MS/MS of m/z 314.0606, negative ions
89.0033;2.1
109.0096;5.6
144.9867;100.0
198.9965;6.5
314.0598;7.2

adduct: [M-H]-
neutral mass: 315.0674
formula: C14H15ClFNO4
precursor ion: C14H14ClFNO4-
fragments: 198.9965 C9H5ClFO2-; 144.9867 C6H3ClFO-; 109.0096 C6H2FO-
smiles: CC(Oc1ccc(F)cc1Cl)C(=O)N1CCCC1C(=O)O
instrument: Bruker timsTOF Pro 2
collision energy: 20/40/60 eV combined
ccs: 242.4
